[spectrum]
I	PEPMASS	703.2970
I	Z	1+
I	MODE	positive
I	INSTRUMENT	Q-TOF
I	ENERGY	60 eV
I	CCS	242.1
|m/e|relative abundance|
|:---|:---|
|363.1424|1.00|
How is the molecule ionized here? [2M+Na]+
Give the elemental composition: C18H20N4O3
Precursor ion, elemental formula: C36H40N8NaO6+
What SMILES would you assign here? o1nc(C(C)(C)NC(C)=O)nc1Cc1nc(-c2ccccc2)oc1C
